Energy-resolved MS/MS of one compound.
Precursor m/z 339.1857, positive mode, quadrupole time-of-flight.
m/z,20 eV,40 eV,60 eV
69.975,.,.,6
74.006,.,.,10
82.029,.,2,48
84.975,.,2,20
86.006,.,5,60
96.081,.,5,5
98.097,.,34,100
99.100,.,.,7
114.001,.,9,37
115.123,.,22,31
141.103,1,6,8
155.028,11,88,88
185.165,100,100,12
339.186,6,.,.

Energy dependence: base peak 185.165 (C10H21N2O+) at low CE -> 98.097 (C6H12N+) at high CE.
- Precursor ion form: [M+H]+
- Based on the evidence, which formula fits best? C16H26N4O2S
- Tentative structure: CCCC(=O)NCC1CCCN(C(=O)c2c(C)nsc2NC)C1
- Name: N-({1-[3-methyl-5-(methylamino)-1,2-thiazole-4-carbonyl]piperidin-3-yl}methyl)butanamide
